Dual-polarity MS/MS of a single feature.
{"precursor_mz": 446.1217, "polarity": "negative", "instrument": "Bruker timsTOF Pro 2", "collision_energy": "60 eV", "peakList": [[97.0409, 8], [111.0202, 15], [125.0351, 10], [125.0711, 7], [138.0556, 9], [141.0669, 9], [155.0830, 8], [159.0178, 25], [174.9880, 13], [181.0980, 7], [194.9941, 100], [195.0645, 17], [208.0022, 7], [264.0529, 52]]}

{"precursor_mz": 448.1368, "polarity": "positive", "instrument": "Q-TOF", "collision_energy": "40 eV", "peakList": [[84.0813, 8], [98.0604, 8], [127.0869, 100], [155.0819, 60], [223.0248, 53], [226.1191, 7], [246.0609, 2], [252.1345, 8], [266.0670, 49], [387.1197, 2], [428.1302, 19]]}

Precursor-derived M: 447.1290 from 446.1217 as [M-H]-; 447.1295 from 448.1368 as [M+H]+.
{"formula": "C18H21ClF3N5O3", "fragments": "from the [M-H]- precursor, 194.9941 C6H3ClF3N2-; 174.9880 C6H2ClF2N2-; 159.0178 C6H2F3N2-; 125.0351 C5H5N2O2-; 111.0202 C4H3N2O2-", "smiles": "CCC1(C)NC(=O)N(CC(=O)N2CCN(c3ncc(C(F)(F)F)cc3Cl)CC2)C1=O"}
